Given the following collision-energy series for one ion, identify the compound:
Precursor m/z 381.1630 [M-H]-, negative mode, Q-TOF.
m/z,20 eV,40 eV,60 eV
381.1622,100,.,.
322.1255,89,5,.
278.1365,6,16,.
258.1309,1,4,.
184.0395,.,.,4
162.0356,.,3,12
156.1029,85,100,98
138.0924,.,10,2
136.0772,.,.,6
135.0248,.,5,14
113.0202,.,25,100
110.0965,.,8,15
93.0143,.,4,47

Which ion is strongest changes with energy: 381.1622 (C19H23F2N2O4-) at the low end, 113.0202 (C6H3F2-) at the high end.
{"fragments": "322.1255 C17H18F2NO3-, 278.1365 C16H18F2NO-, 162.0356 C9H5FNO-, 156.1029 C8H14NO2-, 113.0202 C6H3F2-, 110.0965 C7H12N-, 93.0143 C6H2F-", "formula": "C19H24F2N2O4", "smiles": "C(CC1CCCCN1C(=O)CC(NC(C)=O)c1c(F)cccc1F)C(=O)O"}
